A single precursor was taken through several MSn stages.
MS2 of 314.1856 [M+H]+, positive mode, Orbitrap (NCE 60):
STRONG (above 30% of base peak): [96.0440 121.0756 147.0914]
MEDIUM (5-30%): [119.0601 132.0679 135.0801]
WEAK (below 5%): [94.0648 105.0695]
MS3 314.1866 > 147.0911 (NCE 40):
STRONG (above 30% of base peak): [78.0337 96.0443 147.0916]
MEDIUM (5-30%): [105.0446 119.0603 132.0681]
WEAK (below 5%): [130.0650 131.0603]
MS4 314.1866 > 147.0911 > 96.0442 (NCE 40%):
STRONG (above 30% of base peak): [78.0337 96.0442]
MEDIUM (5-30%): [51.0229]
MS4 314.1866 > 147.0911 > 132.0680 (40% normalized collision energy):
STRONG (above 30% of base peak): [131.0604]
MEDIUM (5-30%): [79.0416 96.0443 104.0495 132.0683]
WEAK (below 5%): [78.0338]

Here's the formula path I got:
C18H24N3O2+ -(C9H13NO2)-> C9H11N2+ -(CH3)-> C8H8N2+
So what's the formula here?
C18H23N3O2
Compound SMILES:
C1CN(c2ccccn2)CCN1CC(O)c1ccc(OC)cc1
Name:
1-(4-METHOXYPHENYL)-2-[4-(PYRIDIN-2-YL)PIPERAZIN-1-YL]ETHAN-1-OL
